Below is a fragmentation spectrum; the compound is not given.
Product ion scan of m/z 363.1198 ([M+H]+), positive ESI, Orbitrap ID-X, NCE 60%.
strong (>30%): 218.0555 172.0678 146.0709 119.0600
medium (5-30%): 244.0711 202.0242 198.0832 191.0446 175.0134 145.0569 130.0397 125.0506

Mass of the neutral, [M+H]+ basis: 363.1198 - 1.0073 = 362.1125 Da
Exam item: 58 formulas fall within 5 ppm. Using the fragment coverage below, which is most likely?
C16H16F2N6S 0.0 ppm, 100%
C15H18ClF3N4O +1.1 ppm, 100%
C14H18F3N4O2P +1.6 ppm, 100%
Fragment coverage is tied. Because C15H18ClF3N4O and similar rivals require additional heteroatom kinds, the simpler C16H16F2N6S is chosen (0.0 ppm; RDBE 11).
Fragment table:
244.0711 C10H12F2N3S+, loss of C6H5N3
218.0555 C8H10F2N3S+, loss of C8H7N3
172.0678 C7H8F2N3+, loss of C9H9N3S
146.0709 C8H8N3+, loss of C8H9F2N3S
119.0600 C7H7N2+, loss of C9H10F2N4S
Fragment-to-structure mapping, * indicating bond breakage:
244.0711 *CCN(CC*)c1cc(C(F)F)nc(SC)n1
The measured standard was 5-{4-[6-(difluoromethyl)-2-(methylsulfanyl)pyrimidin-4-yl]piperazin-1-yl}pyridine-2-carbonitrile (C16H16F2N6S), SMILES CSc1nc(C(F)F)cc(N2CCN(c3ccc(C#N)nc3)CC2)n1.
